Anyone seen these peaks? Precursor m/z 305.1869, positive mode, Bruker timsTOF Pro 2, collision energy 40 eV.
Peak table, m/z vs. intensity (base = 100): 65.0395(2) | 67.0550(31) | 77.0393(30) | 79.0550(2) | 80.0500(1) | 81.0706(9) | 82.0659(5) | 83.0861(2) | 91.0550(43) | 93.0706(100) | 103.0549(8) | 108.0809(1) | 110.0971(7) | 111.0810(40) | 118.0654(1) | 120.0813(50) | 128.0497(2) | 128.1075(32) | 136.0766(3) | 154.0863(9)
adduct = [M+H]+
formula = C17H24N2O3
smiles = COC(CNC(=O)N1C2CCC1C(CO)C2)c1ccccc1
